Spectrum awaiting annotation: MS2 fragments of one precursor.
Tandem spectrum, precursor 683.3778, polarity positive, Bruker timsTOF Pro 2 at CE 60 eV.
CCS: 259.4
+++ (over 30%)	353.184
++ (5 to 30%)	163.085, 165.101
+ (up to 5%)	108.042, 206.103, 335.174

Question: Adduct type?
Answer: [2M+Na]+
Question: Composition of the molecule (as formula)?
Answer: C19H26N2O3
Question: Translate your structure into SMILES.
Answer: c12ccc(OCC(=O)N3CCCCC3C(=O)NC)cc1CCCC2
